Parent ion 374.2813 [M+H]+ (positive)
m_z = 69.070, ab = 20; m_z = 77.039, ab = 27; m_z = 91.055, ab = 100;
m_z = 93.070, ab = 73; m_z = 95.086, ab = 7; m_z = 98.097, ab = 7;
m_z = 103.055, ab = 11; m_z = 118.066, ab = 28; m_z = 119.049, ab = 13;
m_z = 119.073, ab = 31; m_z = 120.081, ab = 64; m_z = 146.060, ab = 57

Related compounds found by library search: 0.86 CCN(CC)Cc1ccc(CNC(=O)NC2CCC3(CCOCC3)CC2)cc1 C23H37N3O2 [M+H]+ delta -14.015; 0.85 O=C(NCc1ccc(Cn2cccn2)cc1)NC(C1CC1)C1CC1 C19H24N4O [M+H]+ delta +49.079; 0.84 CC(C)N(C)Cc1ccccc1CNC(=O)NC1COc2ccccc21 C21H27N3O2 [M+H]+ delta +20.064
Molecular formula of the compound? C22H35N3O2
Fragment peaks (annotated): 120.081 C8H10N+; 93.070 C7H9+; 91.055 C7H7+
Precursor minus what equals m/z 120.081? C14H26N2O2
What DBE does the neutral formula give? 7
Predicted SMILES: CC1CC(NC(=O)NCc2ccc(CN3CCCCC3C)cc2)CC(C)O1
Which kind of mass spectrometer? Bruker timsTOF Pro 2
CE: 60 eV
CCS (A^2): 208.0
